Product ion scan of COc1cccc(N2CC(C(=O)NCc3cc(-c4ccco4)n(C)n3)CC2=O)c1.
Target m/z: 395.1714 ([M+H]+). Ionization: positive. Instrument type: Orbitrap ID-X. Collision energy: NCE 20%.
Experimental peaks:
136.0756 | 5 = C8H10NO+
161.0708 | 100 = C9H9N2O+
218.0813 | 4 = C12H12NO3+
260.1029 | 48 = C13H14N3O3+
377.1606 | 6 = C21H21N4O3+
395.1712 | 60 = C21H23N4O4+
